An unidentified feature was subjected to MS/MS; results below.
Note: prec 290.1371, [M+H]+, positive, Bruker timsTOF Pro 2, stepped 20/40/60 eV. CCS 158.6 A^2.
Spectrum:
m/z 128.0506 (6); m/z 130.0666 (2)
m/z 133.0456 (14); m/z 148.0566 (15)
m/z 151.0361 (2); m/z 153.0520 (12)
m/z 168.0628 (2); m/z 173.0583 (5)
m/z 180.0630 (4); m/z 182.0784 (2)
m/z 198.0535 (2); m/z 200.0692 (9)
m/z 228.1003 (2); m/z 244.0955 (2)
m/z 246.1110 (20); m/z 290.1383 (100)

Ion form [M+H]+; neutral M computed as 290.1371 - 1.0073 = 289.1298.
With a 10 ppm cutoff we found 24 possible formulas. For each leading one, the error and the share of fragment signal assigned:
C14H18F3NO2 +3.0 ppm, 98%
C12H15N7O2 +3.8 ppm, 98%
C17H17F2NO +6.9 ppm, 82%
Candidates C14H18F3NO2 and C12H15N7O2 share identical fragment coverage; final call C14H18F3NO2 (+3.0 ppm, RDBE 5).
Interpreting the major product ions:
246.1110 C12H15F3NO+, loss of C2H4O
200.0692 C10H9F3N+, loss of C4H10O2
173.0583 C9H8F3+, loss of C5H11NO2
Confirmed: OCCCN1CCOC(c2ccccc2C(F)(F)F)C1 (C14H18F3NO2).
